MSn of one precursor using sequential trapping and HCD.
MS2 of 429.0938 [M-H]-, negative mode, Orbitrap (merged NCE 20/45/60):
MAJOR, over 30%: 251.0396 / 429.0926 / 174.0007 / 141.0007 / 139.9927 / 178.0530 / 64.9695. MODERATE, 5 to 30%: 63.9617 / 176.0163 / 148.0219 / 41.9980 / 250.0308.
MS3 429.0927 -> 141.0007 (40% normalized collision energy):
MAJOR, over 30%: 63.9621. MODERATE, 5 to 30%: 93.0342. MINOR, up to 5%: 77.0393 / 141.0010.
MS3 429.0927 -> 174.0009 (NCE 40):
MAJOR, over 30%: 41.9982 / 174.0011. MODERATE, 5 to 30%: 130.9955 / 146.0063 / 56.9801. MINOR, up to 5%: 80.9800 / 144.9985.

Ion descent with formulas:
C21H21N2O4S2- -(C15H16N2O2S)-> C6H5O2S-
C21H21N2O4S2- -(C12H17NO3S)-> C9H4NOS-
- What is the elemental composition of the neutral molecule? C21H22N2O4S2
- Molecular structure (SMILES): S(=O)(=O)(c1ccc(C(=O)Nc2ccc3sccc3c2)cc1)N(C)CC1CCCO1
